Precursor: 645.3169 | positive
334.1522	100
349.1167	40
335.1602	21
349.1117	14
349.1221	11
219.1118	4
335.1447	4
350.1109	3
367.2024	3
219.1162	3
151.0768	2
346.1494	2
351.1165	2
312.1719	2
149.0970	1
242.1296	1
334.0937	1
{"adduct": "[2M+Na]+", "formula": "C18H21N3O2", "fragments": "334.1522 C18H21N3NaO2+", "smiles": "COc1ccc2c(c1)C(C(=O)Nc1cnn(C3CCC3)c1)CC2", "name": "N-(1-cyclobutyl-1H-pyrazol-4-yl)-6-methoxy-2,3-dihydro-1H-indene-1-carboxamide", "instrument": "Bruker timsTOF Pro 2", "collision_energy": "40 eV", "ccs": "254.0"}
